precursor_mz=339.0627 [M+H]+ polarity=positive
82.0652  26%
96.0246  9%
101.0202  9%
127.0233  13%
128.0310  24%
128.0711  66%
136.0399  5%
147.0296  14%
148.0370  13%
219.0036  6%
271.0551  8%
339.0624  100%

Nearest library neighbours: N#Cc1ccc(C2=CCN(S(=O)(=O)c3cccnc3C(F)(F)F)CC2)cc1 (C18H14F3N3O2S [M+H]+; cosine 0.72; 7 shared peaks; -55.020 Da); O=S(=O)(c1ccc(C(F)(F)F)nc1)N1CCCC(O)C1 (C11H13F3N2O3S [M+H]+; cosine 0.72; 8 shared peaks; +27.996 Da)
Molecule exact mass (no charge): 338.0548
Neutral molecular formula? C12H13F3N2O4S
Which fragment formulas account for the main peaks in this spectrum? 271.0551 C11H12FN2O3S+; 148.0370 C6H5F3N+; 128.0711 C6H10NO2+; 128.0310 C6H4F2N+; 82.0652 C5H8N+
Structure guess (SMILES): O=C(O)C1CCCCN1S(=O)(=O)c1cccnc1C(F)(F)F
Which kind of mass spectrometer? Bruker timsTOF Pro 2
CE: stepped 20/40/60 eV
Collision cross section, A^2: 161.9
